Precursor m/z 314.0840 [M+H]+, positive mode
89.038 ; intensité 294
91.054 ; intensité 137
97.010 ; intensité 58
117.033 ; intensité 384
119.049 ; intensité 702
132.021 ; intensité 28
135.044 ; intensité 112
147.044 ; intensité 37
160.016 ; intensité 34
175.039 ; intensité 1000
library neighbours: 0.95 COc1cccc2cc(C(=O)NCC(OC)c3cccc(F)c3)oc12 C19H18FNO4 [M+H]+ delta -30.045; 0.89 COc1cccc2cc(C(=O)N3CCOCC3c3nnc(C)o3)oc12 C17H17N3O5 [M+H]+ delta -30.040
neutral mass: 313.0773
formula: C17H15NO3S
fragments: 175.039 C10H7O3+; 119.049 C8H7O+; 117.033 C8H5O+; 91.054 C7H7+; 89.038 C7H5+
smiles: COc1cccc2cc(C(=O)Nc3ccccc3SC)oc12
instrument: Orbitrap ID-X
collision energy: 60% (normalized)
